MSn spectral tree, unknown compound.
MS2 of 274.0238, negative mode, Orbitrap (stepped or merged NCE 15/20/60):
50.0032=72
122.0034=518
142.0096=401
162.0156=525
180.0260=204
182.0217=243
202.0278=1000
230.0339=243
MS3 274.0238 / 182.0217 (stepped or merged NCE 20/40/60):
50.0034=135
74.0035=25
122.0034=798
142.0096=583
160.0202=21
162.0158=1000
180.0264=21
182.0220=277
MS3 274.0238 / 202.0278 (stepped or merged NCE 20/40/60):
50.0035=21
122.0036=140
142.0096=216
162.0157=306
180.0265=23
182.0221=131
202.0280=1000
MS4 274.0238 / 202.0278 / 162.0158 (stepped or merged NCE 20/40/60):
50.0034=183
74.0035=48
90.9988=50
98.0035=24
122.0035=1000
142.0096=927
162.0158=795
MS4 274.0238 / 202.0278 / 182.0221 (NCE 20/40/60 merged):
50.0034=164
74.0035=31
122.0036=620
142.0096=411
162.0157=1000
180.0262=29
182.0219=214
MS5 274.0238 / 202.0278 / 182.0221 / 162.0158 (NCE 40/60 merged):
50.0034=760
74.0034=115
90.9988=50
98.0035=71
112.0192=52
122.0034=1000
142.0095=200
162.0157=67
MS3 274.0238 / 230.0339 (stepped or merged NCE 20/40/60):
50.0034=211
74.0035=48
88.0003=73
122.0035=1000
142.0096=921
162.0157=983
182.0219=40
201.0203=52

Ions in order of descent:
C10H4F4N3O2-, minus CO2 gives C9H4F4N3-
Question: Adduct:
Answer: [M-H]-
Question: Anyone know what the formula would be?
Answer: C10H5F4N3O2
Question: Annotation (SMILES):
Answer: O=C(O)c1nnn(-c2ccc(F)cc2)c1C(F)(F)F
